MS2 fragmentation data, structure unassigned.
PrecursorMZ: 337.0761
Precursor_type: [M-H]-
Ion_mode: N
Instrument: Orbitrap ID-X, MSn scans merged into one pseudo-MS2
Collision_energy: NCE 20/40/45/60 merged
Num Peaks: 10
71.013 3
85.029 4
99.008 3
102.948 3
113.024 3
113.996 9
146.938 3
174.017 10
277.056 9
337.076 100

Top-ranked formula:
C12H18O11
Structure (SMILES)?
O=C1OC(C(O)CO)C(O)=C1OC1OC(CO)C(O)C(O)C1O
What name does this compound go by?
ascorbyl glucoside
